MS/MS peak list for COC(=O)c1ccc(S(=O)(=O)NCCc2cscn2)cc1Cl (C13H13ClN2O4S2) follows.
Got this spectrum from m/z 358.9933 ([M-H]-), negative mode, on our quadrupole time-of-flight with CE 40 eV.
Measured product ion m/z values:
over 30%: 70.9967, 98.0075 [C4H4NS-], 141.0116 [C7H6ClO-], 148.0406, 184.0173, 185.0020, 232.9678 [C8H6ClO4S-]. 5 to 30%: 105.0353 [C7H5O-], 111.0006 [C6H4Cl-], 168.9934, 169.0057 [C8H6ClO2-], 200.9796, 247.9798 [C8H7ClNO4S-]. up to 5%: 63.9628 [O2S-], 125.0022, 125.0043, 247.9721.
CCS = 181.3
